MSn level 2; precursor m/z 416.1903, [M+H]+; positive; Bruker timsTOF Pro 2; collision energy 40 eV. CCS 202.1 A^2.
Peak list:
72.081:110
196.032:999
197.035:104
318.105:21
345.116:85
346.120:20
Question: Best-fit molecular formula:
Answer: C21H23F2N5O2
Question: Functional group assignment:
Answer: amide, methoxy, tertiary amine, benzene ring, pyridine, pyrrolidine
Question: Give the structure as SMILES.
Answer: COc1cccc(C(CNC(=O)c2ccc3nnc(C(F)F)n3c2)N2CCCC2)c1
